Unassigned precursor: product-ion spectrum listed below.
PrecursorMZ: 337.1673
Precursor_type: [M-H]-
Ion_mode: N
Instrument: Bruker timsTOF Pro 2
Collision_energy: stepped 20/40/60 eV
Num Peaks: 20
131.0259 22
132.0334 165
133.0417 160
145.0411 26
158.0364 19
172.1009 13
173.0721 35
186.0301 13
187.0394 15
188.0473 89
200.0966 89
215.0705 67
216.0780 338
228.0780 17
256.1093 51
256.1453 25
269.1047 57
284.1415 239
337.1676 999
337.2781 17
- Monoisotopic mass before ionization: 338.1743
- Determine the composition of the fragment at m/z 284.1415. C16H18N3O2-
- What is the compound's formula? C19H22N4O2
- Functional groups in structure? amide, nitrile, benzene ring, imidazole
- Tentative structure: N#CCCN(C(=O)c1ccc2c(c1)[nH]c(=O)n2C1CCCC1)C1CC1
